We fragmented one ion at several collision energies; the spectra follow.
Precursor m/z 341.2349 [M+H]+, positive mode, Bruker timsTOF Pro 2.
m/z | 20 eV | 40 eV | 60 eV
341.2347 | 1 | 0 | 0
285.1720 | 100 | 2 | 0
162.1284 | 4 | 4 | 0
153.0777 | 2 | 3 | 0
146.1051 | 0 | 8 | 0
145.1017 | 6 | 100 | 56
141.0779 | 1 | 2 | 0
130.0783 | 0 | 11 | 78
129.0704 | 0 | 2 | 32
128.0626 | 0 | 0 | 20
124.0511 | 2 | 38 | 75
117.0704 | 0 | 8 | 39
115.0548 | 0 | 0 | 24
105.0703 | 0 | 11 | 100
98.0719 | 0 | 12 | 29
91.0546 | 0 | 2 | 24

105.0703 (C8H9+) becomes the base peak at high energy, while 285.1720 (C16H21N4O+) holds that role at low energy.
For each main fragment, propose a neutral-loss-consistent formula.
285.1720 C16H21N4O+, 145.1017 C11H13+, 130.0783 C10H10+, 129.0704 C10H9+, 128.0626 C10H8+, 124.0511 C5H6N3O+, 117.0704 C9H9+, 115.0548 C9H7+
What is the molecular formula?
C20H28N4O
Inferred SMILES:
N(C(=O)N1CCCC1c1ccc(C)cc1)c1cc(C)nn1C(C)(C)C
